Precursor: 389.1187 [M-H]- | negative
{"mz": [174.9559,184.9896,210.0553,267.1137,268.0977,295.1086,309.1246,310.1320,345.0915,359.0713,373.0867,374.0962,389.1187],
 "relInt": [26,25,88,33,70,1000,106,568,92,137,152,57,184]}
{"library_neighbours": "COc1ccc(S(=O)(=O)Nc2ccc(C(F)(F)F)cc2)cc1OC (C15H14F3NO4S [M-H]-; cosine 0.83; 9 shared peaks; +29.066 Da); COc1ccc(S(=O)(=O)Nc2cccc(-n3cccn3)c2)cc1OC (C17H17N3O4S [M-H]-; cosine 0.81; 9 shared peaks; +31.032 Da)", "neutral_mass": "390.1249", "candidate_formulas": "C9H18ClF3N10O2 (+1.3 ppm), C18H27ClO5S (-2.0 ppm), C15H21F2N4O4P (-2.2 ppm), C19H22N2O5S (+2.6 ppm), C14H29Cl2N2O4P (+4.6 ppm); 78 CHNOPSFCl formulas within 5 ppm", "formula": "C19H22N2O5S", "smiles": "COc1ccc(S(=O)(=O)Nc2ccc(N3CCCC3=O)c(C)c2)cc1OC", "instrument": "Orbitrap ID-X", "collision_energy": "NCE 45%"}
